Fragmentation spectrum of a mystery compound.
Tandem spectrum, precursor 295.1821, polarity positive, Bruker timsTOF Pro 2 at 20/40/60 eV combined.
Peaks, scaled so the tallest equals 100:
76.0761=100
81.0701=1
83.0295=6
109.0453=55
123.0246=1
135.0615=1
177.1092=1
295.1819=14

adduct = [M+H]+
formula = C16H23FN2O2
smiles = CC(CO)NC(=O)NCC1(c2ccc(F)cc2)CCCC1
name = 1-{[1-(4-fluorophenyl)cyclopentyl]methyl}-3-(1-hydroxypropan-2-yl)urea
